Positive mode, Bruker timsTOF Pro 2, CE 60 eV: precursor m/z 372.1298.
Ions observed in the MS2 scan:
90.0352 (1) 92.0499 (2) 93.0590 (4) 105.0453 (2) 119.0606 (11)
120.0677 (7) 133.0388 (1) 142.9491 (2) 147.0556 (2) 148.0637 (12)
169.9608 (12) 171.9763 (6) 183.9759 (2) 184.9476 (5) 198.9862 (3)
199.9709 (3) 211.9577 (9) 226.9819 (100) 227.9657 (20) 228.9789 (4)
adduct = [M+H]+
neutral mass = 371.1208
precursor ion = C16H27BrN3O2+
fragments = 227.9657 C8H7BrNO2+; 226.9819 C8H8BrN2O+; 169.9608 C6H5BrN+; 148.0637 C8H8N2O+; 119.0606 C7H7N2+
formula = C16H26BrN3O2
rdbe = 5
groups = amide, tertiary amine, pyridine, aryl bromide
smiles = Cc1c(Br)cc(C(=O)NC(CC(C)C)CN(C)C)c(=O)n1C
name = 5-bromo-N-[1-(dimethylamino)-4-methylpentan-2-yl]-1,6-dimethyl-2-oxo-1,2-dihydropyridine-3-carboxamide
